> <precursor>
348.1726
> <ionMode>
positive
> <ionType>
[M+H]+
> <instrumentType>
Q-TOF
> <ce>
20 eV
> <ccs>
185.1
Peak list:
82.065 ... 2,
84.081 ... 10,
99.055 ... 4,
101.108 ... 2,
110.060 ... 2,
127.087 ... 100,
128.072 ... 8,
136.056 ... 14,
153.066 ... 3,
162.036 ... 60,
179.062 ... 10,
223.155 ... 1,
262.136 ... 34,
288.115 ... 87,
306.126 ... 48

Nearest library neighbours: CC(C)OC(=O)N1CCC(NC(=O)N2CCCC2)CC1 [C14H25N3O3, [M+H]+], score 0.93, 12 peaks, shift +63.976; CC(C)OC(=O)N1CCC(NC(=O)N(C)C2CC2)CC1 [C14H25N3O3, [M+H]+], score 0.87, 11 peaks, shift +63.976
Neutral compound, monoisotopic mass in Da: 347.1645
Formula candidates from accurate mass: C12H28Cl2FN5O (-0.5 ppm), C18H22FN3O3 (+2.3 ppm), C15H26ClF4NO (+4.1 ppm), C18H22F5N (-5.5 ppm), C16H22ClN7 (+8.1 ppm); 51 CHNOPSFCl formulas within 10 ppm
Formula: C18H22FN3O3
Which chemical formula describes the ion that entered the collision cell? C18H23FN3O3+
Give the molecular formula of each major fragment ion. 288.115 C15H15FN3O2+; 162.036 C9H5FNO+; 127.087 C6H11N2O+
Equivalents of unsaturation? 9
What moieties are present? amide; carbamate; benzene ring; indole; piperidine; aryl fluoride
Canonical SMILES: CC(C)OC(=O)N1CCC(NC(=O)c2cc3c(F)cccc3[nH]2)CC1
Title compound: propan-2-yl 4-(4-fluoro-1H-indole-2-amido)piperidine-1-carboxylate
